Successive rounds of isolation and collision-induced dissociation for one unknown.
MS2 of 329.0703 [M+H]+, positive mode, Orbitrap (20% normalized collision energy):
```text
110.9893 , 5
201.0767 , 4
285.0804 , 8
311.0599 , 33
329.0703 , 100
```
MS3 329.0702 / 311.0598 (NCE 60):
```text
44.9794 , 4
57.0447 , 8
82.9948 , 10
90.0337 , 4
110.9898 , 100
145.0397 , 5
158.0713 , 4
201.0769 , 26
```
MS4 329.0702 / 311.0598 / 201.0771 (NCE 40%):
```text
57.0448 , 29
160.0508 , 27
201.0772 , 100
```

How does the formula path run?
C15H13N4O3S+, minus H2O gives C15H11N4O2S+, minus C5H2OS gives C10H9N4O+
Candidate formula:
C15H12N4O3S
Candidate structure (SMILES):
Cc1nc(-c2cccc(NC(=O)c3ccc(C(=O)O)s3)c2)n[nH]1
Identified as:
5-{[3-(5-methyl-1H-1,2,4-triazol-3-yl)phenyl]carbamoyl}thiophene-2-carboxylic acid
